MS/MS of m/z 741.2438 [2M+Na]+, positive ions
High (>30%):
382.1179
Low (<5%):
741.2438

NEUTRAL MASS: 359.1281
FORMULA: C18H18FN3O4
PRECURSOR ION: C36H36F2N6NaO8+
FRAGMENTS: 382.1179 C18H18FN3NaO4+
INSTRUMENT: Bruker timsTOF Pro 2
COLLISION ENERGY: 20 eV
CCS: 262.1
